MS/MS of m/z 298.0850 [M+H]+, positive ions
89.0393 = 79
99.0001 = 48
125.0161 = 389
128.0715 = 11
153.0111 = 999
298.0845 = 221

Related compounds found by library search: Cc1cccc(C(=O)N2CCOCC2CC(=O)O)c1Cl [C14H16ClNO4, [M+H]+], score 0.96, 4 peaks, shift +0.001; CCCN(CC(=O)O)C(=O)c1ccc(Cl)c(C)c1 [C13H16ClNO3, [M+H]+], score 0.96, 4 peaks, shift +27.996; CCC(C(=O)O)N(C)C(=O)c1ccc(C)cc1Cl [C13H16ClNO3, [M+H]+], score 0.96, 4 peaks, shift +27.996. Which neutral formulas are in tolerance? C14H16ClNO4 (+3.2 ppm), C13H11N7S (-6.5 ppm), C9H16ClF4NO3 (+7.5 ppm), C15H17ClFNS (+7.7 ppm); 46 CHNOPSFCl formulas within 10 ppm. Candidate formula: C14H16ClNO4. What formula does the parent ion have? C14H17ClNO4+. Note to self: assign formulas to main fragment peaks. 153.0111 C8H6ClO+; 125.0161 C7H6Cl+; 89.0393 C7H5+. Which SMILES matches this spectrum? Cc1cccc(C(=O)N2CCC(O)(C(=O)O)CC2)c1Cl. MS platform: Bruker timsTOF Pro 2. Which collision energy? stepped 20/40/60 eV. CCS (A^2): 163.3.
